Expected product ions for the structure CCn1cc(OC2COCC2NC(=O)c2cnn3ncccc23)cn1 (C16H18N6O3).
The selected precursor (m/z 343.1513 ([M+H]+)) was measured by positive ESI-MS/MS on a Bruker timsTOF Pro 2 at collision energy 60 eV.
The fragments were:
strong (>30%): 146.035 [C7H4N3O+]
medium (5-30%): 90.034 118.040 [C6H4N3+]
weak (<5%): 91.030 [C5H3N2+]
